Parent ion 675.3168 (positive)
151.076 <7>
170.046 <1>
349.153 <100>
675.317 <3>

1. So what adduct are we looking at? [2M+Na]+
2. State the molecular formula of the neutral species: C19H22N2O3
3. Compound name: N-cyclopropyl-N-[(2,4-dimethoxyphenyl)methyl]-6-methylpyridine-2-carboxamide
4. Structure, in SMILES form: COc1ccc(CN(C(=O)c2cccc(C)n2)C2CC2)c(OC)c1
5. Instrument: Bruker timsTOF Pro 2
6. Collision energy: stepped 20/40/60 eV
7. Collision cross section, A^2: 261.9
